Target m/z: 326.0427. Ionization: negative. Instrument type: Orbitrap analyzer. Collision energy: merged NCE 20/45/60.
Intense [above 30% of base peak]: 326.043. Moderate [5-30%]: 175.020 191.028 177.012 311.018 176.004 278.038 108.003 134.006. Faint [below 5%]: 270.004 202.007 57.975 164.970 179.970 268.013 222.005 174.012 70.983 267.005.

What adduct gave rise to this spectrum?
[M-H]-
Chemical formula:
C16H13N3OS2
Resolved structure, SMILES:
c1c(SC)cccc1C(=O)Nc1nc(-c2ccccn2)cs1
